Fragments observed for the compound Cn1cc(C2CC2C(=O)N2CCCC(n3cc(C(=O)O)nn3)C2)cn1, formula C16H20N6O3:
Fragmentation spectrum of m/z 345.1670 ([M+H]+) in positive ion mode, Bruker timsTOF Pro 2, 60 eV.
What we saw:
STRONG (over 30%): m/z 80.0504 [C5H6N+], 84.0816 [C5H10N+], 94.0660 [C6H8N+], 104.0503 [C7H6N+], 105.0456 [C6H5N2+], 121.0767 [C7H9N2+]
MEDIUM (5 to 30%): m/z 77.0398, 93.0452 [C5H5N2+], 93.0579 [C6H7N+], 106.0527 [C6H6N2+], 134.0485, 149.0717 [C8H9N2O+]
CCS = 178.8
